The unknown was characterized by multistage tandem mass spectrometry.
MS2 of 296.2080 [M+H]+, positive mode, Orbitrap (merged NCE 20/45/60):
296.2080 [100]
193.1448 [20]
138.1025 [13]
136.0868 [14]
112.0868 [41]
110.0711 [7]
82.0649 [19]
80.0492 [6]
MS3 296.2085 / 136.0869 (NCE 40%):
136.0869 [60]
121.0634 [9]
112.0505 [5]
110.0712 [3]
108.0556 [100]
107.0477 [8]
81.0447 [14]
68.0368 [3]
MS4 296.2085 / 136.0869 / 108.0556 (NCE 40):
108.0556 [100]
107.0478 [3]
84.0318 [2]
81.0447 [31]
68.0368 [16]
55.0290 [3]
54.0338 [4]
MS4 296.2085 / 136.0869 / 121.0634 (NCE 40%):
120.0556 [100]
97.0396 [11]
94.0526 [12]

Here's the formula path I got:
C14H26N5O2+, minus C7H16N2O2 gives C7H10N3+, minus C2H4 gives C5H6N3+
C14H26N5O2+, minus C7H16N2O2 gives C7H10N3+, minus CH3 gives C6H7N3+
Formula	C14H25N5O2
Smiles	CCn1ccnc1N1CCN(CC(=O)NCCOC)CC1
